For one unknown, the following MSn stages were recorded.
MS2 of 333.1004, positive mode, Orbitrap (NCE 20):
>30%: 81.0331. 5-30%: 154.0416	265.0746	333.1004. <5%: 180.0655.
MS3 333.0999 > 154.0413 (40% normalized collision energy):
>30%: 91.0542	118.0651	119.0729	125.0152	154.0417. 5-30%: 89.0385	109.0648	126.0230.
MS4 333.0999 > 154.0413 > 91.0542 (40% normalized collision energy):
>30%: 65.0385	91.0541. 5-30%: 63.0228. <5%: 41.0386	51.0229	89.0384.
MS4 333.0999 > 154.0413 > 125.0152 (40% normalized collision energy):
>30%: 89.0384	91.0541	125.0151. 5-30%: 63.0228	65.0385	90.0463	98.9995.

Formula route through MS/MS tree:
C17H18ClN2O3+ -(C9H9NO3)-> C8H9ClN+ -(CH2ClN)-> C7H7+
C17H18ClN2O3+ -(C9H9NO3)-> C8H9ClN+ -(CH3N)-> C7H6Cl+
1. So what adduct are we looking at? [M+H]+
2. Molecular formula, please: C17H17ClN2O3
3. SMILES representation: C1(C(=O)NCc2ccco2)CC(=O)N(c2ccc(C)c(Cl)c2)C1
